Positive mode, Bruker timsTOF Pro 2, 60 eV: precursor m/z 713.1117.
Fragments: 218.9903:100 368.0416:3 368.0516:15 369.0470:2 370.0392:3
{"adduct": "[2M+Na]+", "formula": "C16H15N3O2S2", "smiles": "COC(=O)C(Sc1nnc(-c2cccs2)n1C)c1ccccc1"}
